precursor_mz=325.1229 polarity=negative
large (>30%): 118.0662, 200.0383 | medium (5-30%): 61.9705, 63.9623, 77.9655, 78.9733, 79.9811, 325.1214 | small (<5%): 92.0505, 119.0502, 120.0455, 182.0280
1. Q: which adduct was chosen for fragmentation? [M-H]-
2. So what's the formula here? C15H22N2O4S
3. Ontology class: Benzenesulfonamides
4. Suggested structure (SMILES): CC(O)c1ccc(S(=O)(=O)NC(=O)NC2CCCCC2)cc1
5. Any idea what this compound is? Hydroxyhexamide
6. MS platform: Orbitrap ID-X, MSn scans merged into one pseudo-MS2
7. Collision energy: NCE 20/30/40/60 merged
